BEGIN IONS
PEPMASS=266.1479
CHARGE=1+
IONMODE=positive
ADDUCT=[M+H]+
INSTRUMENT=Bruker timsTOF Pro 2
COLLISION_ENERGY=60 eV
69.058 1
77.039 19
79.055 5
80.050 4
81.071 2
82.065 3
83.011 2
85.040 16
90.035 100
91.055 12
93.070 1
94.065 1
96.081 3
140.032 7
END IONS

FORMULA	C11H18F3N3O
SMILES	C(=O)(N(C)CC(F)(F)F)N1CC(N)C2(CCC2)C1
